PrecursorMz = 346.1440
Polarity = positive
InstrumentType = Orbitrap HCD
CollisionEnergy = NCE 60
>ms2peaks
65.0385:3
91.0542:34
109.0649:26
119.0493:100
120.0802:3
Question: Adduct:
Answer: [M+H]+
Question: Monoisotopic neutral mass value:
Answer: 345.1365
Question: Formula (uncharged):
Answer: C22H19NO3
Question: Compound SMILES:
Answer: Cc1cccc(C(=O)Nc2cccc(OC(=O)c3cccc(C)c3)c2)c1
